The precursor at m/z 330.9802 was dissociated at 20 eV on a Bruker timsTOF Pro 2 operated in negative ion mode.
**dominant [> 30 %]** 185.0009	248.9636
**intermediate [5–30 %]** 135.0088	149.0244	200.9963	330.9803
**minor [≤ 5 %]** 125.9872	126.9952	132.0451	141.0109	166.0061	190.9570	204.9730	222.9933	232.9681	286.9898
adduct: [M-H]-
formula: C11H9ClN2O6S
smiles: COc1cc(S(=O)(=O)Nc2cnoc2)c(Cl)cc1C(=O)O
name: 5-chloro-2-methoxy-4-[(1,2-oxazol-4-yl)sulfamoyl]benzoic acid
